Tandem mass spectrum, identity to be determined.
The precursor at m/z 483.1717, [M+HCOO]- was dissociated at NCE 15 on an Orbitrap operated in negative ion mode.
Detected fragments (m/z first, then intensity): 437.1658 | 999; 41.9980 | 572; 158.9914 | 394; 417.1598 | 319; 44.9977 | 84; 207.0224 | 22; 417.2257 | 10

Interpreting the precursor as [M+HCOO]- gives M = 483.1717 - 44.9982, i.e. 438.1735 Da.
104 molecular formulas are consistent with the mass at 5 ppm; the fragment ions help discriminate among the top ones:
C20H27FN4O4S -0.5 ppm, 100%
C16H26N10OS2 +0.6 ppm, 100%
C18H21F3N8O2 -1.0 ppm, 100%
C13H27N8O7P -1.2 ppm, 100%
No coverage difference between C20H27FN4O4S and C16H26N10OS2 was observed; formula = C20H27FN4O4S (-0.5 ppm, RDBE 9).
The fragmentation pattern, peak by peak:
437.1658 C20H26FN4O4S-, loss of formic acid from the adduct (CH2O2)
417.1598 C20H25N4O4S-, loss of CH3FO2
41.9980 CNO-, loss of C20H28FN3O5S; cyanate
Taken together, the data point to 3-[2-(4-FLUOROBENZENESULFONYL)ETHYL]-N-[3-(3-METHYLPIPERIDIN-1-YL)PROPYL]-1,2,4-OXADIAZOLE-5-CARBOXAMIDE (C20H27FN4O4S; CC1CCCN(CCCNC(=O)c2nc(CCS(=O)(=O)c3ccc(F)cc3)no2)C1).
